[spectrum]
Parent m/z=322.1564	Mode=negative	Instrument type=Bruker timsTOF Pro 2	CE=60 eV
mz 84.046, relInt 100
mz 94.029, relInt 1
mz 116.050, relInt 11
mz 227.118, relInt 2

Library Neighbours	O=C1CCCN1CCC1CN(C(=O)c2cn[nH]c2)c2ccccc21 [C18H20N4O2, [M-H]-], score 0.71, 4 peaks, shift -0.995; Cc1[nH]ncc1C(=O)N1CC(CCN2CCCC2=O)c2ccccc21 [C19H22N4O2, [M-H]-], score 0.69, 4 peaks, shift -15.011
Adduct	[M-H]-
Candidate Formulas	C19H21N3O2 (+0.9 ppm), C14H24F3N3S (-1.9 ppm), C13H26ClN3O4 (+7.7 ppm), C11H22FN5O5 (+9.8 ppm); 29 CHNOPSFCl formulas within 10 ppm
Formula	C19H21N3O2
Fragments	116.050 C8H6N-, 84.046 C4H6NO-
Smiles	c1cccc2c1C(CCN1CCCC1=O)CN2C(=O)c1cc[nH]c1
Name	1-{2-[1-(1H-pyrrole-3-carbonyl)-2,3-dihydro-1H-indol-3-yl]ethyl}pyrrolidin-2-one
